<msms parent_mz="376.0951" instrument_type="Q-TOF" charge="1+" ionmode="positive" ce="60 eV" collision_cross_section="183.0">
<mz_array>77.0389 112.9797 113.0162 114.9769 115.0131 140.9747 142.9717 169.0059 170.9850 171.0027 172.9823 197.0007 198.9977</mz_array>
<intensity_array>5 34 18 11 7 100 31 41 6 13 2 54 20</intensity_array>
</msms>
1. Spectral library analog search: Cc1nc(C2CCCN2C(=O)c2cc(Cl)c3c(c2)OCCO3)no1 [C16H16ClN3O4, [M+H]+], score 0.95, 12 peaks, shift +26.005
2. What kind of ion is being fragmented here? [M+H]+
3. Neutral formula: C19H18ClNO5
4. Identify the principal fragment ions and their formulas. 197.0007 C9H6ClO3+, 170.9850 C7H4ClO3+, 169.0059 C8H6ClO2+, 140.9747 C6H2ClO2+, 113.0162 C6H6Cl+, 112.9797 C5H2ClO+, 77.0389 C6H5+
5. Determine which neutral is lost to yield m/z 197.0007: C10H13NO2
6. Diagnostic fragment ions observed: 77.0389 = phenyl
7. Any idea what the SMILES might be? c12cc(C(=O)NC(Cc3ccccc3)C(=O)OC)cc(Cl)c1OCCO2
8. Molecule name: methyl 2-[(8-chloro-2,3-dihydro-1,4-benzodioxin-6-yl)formamido]-3-phenylpropanoate
